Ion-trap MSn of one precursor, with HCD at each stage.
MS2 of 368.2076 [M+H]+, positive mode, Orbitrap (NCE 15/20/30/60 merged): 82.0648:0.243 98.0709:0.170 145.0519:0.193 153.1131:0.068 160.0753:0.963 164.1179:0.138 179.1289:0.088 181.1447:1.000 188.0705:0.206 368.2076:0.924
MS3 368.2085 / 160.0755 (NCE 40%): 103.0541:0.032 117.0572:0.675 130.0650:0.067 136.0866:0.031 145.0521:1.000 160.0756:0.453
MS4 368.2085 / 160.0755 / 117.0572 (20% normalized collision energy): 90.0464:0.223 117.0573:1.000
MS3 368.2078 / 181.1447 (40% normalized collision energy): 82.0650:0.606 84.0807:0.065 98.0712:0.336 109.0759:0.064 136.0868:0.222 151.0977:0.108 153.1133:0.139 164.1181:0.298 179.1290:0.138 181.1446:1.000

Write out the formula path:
C20H26N5O2+, minus C10H16N4O gives C10H10NO+, minus C2H3O gives C8H7N+
C20H26N5O2+, minus C11H9NO2 gives C9H17N4+
Q: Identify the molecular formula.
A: C20H25N5O2
Q: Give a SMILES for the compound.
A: CCn1cnnc1C1CCN(C(=O)Cc2c[nH]c3ccc(OC)cc23)CC1
Q: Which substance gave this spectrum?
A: 1-[4-(4-ethyl-4H-1,2,4-triazol-3-yl)piperidin-1-yl]-2-(5-methoxy-1H-indol-3-yl)ethan-1-one
